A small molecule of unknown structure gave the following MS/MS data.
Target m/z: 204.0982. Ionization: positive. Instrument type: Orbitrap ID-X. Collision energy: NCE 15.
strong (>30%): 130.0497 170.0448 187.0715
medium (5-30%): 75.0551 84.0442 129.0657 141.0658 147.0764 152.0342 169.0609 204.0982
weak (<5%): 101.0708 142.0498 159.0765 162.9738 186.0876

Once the [M+H]+ adduct is accounted for, M = 204.0982 - 1.0073 = 203.0909 Da.
A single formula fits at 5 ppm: C7H13N3O4 (+1.6 ppm; RDBE 3).
Explained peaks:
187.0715 C7H11N2O4+, loss of ammonia (H3N)
170.0448 C7H8NO4+, loss of H6N2
147.0764 C5H11N2O3+, loss of C2H3NO
130.0497 C5H8NO3+, loss of C2H6N2O
75.0551 C2H7N2O+, loss of pyroglutamic acid (C5H7NO3)
Substructures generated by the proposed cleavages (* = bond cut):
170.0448 *CC(=O)NC(CCC(*)=O)C(=O)O
130.0497 *C(CCC(N)=O)C(=O)O
75.0551 *NC(=O)CN
The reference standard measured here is Glycyl-l-glutamine, C7H13N3O4, NCC(=O)NC(CCC(N)=O)C(=O)O.
Which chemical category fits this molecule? Organic acids and derivatives > Carboxylic acids and derivatives > Amino acids, peptides, and analogues
